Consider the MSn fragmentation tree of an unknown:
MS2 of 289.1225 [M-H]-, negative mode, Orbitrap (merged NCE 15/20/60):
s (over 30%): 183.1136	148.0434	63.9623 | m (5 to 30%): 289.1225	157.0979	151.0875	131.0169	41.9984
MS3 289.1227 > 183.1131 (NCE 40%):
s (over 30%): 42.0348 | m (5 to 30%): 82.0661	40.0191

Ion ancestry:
C12H21N2O4S- -(C3H6O2S)-> C9H15N2O2-
Formula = C12H22N2O4S
Smiles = C1CS(=O)(=O)CC(C)N1C(=O)NCC1(OC)CCC1
